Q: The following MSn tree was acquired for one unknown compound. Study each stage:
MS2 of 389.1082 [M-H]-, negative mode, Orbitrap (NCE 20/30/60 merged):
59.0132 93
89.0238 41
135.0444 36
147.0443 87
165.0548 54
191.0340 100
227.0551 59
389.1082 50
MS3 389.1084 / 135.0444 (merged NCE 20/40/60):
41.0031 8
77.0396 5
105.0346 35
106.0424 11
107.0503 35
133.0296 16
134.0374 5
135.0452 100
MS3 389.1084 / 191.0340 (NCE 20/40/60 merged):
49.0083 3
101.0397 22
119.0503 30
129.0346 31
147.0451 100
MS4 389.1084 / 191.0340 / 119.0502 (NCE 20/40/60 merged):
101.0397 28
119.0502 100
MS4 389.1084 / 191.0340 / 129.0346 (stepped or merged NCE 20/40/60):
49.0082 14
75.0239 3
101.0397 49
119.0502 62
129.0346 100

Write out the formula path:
C16H21O11-, minus C8H14O9 gives C8H7O2-
C16H21O11-, minus C6H14O7 gives C10H7O4-, minus C2O3 gives C8H7O-
C16H21O11-, minus C6H14O7 gives C10H7O4-, minus CH2O3 gives C9H5O-
Formula	C16H22O11
Class	Lipids and lipid-like molecules / Prenol lipids
Smiles	O=C(O)C1=COC(OC2OC(CO)C(O)C(O)C2O)C2C1C=CC2(O)CO
Name	Monotropein
Reported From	Pyrola elliptica, Galium mollugo, Pyrola japonica and 17 more
